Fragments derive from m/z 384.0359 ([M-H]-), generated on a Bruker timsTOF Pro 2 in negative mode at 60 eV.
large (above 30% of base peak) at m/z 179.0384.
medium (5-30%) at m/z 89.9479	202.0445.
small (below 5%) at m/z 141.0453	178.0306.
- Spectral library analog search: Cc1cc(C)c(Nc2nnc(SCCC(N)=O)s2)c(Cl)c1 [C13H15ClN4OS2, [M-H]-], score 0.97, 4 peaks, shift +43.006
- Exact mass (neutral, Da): 385.0434
- Which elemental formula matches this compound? C14H16ClN5O2S2
- Best-matching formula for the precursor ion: C14H15ClN5O2S2-
- Can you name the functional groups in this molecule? amide, imide, aniline nitrogen, urea, thioether, benzene ring, aryl chloride
- Please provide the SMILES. Cc1cc(C)c(Nc2nnc(SCCC(=O)NC(N)=O)s2)c(Cl)c1
- Title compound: [3-({5-[(2-chloro-4,6-dimethylphenyl)amino]-1,3,4-thiadiazol-2-yl}sulfanyl)propanoyl]urea
